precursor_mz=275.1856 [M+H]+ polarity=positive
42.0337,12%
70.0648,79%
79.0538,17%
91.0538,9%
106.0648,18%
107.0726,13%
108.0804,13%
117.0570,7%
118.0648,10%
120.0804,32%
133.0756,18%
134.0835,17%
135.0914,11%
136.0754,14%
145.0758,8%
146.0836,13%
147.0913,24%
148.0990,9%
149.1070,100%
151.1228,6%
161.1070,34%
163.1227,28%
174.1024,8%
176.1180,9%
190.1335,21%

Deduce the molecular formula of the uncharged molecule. C15H22N4O. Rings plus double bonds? 7. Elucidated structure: C1c2c(ccnc2N(C)C)CCN1CC(=O)NCC=C. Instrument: Orbitrap ID-X. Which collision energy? NCE 60%.
